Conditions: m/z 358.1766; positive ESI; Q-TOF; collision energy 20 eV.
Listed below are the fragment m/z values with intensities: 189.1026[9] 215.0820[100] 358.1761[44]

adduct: [M+H]+
candidate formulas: C19H23N3O4 (+1.3 ppm), C12H20FN9O3 (+5.6 ppm), C18H26F2NO2P (+6.7 ppm); 55 CHNOPSFCl formulas within 10 ppm
formula: C19H23N3O4
fragments: 215.0820 C12H11N2O2+; 189.1026 C11H13N2O+
groups: carboxylic acid, amide, methoxy, benzene ring, pyrazole
smiles: COc1ccccc1-c1nn(C)cc1C(=O)NC1CCC(C(=O)O)CC1
